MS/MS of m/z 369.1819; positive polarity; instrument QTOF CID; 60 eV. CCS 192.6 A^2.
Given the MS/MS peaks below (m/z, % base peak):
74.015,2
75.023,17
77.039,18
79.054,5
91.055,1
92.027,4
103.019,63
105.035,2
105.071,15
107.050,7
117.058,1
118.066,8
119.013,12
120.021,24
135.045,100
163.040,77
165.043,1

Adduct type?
[M+H]+
Neutral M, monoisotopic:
368.1736
What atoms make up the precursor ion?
C21H25N2O4+
Fragment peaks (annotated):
163.040 C9H7O3+; 135.045 C8H7O2+; 120.021 C7H4O2+; 119.013 C7H3O2+; 105.071 C8H9+; 103.019 C7H3O+; 77.039 C6H5+; 75.023 C6H3+
The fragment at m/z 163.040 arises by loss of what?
C12H18N2O
Neutral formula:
C21H24N2O4
Give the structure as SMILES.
COC(=O)c1ccc(C(=O)NCc2ccccc2CN2CCOCC2)cc1
